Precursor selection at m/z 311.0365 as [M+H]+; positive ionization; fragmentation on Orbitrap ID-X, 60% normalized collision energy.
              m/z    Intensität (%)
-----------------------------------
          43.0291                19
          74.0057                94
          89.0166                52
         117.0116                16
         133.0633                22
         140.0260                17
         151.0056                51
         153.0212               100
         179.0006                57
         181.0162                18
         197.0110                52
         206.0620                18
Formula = C12H11ClN4O2S
Smiles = CSc1nc(=O)c(-c2cc(Cl)ccc2NC(C)=O)n[nH]1
